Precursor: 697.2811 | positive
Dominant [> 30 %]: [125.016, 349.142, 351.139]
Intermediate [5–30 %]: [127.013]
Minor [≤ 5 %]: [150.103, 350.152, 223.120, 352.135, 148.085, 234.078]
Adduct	[2M+H]+
Formula	C17H21ClN4O2
Fragments	349.142 C17H22ClN4O2+, 150.103 C8H12N3+, 125.016 C7H6Cl+
Diagnostic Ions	125.016 = chlorobenzyl
Groups	amide; benzene ring; aryl chloride
Smiles	N(C(=O)COCc1ccccc1Cl)C1CCc2nnc(CC)n2C1
Instrument	Bruker timsTOF Pro 2
Collision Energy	60 eV
Ccs	263.8
